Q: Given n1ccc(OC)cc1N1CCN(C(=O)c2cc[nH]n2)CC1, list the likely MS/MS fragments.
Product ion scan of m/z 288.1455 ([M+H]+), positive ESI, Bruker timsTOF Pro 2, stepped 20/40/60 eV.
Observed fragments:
94.040|20 [C4H4N3+]
95.024|59 [C4H3N2O+]
108.045|11 [C6H6NO+]
108.068|4 [C6H8N2+]
125.072|4 [C6H9N2O+]
136.063|3
138.066|21 [C6H8N3O+]
149.071|2 [C8H9N2O+]
151.087|48 [C8H11N2O+]
164.083|2 [C8H10N3O+]
177.103|3 [C10H13N2O+]
189.067|4 [C10H9N2O2+]
194.129|20 [C10H16N3O+]
245.105|3 [C12H13N4O2+]
270.135|2 [C14H16N5O+]
288.146|100 [C14H18N5O2+]
Ion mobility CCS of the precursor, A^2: 163.5
